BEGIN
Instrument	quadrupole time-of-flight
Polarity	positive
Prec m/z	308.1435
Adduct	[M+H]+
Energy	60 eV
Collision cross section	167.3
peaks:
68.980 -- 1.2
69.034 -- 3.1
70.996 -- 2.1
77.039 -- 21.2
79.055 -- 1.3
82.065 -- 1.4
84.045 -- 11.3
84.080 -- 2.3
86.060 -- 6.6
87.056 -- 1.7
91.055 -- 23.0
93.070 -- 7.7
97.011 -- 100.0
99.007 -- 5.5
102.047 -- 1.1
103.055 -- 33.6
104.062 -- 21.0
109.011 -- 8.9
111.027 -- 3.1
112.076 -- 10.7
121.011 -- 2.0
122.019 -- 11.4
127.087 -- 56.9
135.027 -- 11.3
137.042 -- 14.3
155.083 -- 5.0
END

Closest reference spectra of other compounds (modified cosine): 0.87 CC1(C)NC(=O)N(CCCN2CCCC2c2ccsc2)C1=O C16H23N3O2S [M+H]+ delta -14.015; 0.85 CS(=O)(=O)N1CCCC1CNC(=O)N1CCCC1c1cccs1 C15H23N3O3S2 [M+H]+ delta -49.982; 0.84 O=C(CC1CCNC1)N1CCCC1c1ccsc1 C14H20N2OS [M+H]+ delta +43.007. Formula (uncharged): C15H21N3O2S. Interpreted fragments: 127.087 C6H11N2O+; 97.011 C5H5S+; 77.039 C6H5+. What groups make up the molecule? imide, tertiary amine, urea, pyrrolidine, thiophene. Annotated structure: C1(C)(C)NC(=O)N(CCN2CCCC2c2ccsc2)C1=O.
